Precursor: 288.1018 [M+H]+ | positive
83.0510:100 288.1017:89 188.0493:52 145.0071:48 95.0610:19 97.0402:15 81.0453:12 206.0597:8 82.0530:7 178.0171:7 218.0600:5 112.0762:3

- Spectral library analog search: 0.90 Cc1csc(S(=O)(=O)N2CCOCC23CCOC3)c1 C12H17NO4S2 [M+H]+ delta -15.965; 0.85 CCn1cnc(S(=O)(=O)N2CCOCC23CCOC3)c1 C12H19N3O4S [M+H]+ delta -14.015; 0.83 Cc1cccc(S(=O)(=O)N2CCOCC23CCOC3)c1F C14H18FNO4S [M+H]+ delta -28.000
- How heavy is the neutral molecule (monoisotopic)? 287.0940
- Formulas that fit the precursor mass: C11H17N3O4S (+1.9 ppm), C10H19ClFNO5 (+3.3 ppm), C12H18FN3S2 (+6.6 ppm); 39 CHNOPSFCl formulas within 10 ppm
- Molecular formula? C11H17N3O4S
- Determine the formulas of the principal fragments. 188.0493 C6H10N3O2S+; 145.0071 C4H5N2O2S+; 83.0510 C5H7O+
- Please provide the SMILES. Cn1nccc1S(=O)(=O)N1CCOCC12CCOC2
- Which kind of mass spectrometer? Bruker timsTOF Pro 2
- Energy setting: 20/40/60 eV combined
- CCS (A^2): 158.6
